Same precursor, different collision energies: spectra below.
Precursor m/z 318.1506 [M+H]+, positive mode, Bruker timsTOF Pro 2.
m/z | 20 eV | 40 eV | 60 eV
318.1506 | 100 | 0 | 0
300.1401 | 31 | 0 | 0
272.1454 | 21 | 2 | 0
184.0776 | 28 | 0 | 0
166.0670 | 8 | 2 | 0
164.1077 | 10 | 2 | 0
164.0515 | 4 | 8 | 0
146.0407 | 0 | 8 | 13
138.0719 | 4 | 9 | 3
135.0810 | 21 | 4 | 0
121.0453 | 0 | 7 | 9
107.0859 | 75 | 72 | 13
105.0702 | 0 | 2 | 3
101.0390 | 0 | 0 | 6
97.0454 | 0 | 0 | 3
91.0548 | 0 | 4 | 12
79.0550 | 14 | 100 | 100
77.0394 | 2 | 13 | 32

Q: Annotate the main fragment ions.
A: 300.1401 C18H19FNO2+; 272.1454 C17H19FNO+; 184.0776 C9H11FNO2+; 146.0407 C9H5FN+; 135.0810 C9H11O+; 107.0859 C8H11+; 91.0548 C7H7+
Q: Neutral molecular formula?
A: C18H20FNO3
Q: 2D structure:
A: O=C(O)C(CNC(=O)C1CC2C=CC1CC2)c1ccc(F)cc1
Q: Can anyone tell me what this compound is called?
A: rac-3-{[(1R,2R,4R)-bicyclo[2.2.2]oct-5-en-2-yl]formamido}-2-(4-fluorophenyl)propanoic acid
